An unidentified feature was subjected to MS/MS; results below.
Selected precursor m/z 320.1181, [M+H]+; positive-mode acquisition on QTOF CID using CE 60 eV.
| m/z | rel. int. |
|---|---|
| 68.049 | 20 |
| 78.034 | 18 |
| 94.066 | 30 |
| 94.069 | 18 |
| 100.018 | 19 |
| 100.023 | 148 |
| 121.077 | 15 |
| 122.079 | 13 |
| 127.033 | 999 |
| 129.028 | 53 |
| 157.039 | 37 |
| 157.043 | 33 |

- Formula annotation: C14H17N5O2S
- Ring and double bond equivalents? 9
- Moieties: urea; pyrazole; thiazole
- Identify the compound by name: 1-{4H,6H,7H-pyrano[4,3-d][1,3]thiazol-2-yl}-3-(4,5,6,7-tetrahydro-1H-indazol-5-yl)urea
- Write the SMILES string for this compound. O=C(Nc1nc2c(s1)COCC2)NC1CCc2[nH]ncc2C1
